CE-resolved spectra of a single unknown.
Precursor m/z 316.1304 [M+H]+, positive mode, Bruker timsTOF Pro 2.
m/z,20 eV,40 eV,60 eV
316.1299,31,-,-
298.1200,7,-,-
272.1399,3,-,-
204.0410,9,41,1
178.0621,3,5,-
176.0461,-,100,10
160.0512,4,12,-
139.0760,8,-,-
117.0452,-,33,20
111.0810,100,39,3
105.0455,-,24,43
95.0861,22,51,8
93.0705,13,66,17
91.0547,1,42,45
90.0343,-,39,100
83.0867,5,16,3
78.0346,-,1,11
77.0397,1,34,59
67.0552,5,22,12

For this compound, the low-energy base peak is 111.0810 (C7H11O+) and the high-energy base peak is 90.0343 (C6H4N+).
FORMULA	C16H17N3O4
SMILES	O=C(Nc1cccc(-c2noc(=O)[nH]2)c1)C1(C)CC2CCC1O2
